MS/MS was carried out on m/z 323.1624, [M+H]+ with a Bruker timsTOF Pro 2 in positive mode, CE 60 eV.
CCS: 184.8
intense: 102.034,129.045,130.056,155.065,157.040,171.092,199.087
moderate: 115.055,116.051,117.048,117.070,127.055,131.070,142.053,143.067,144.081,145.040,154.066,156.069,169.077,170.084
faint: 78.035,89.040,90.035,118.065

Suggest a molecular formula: C17H18N6O. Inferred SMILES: N#Cc1cc(C(=O)Nc2n[nH]c(C3CC3)n2)ccc1N1CCCC1. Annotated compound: 3-cyano-N-(5-cyclopropyl-1H-1,2,4-triazol-3-yl)-4-(pyrrolidin-1-yl)benzamide.
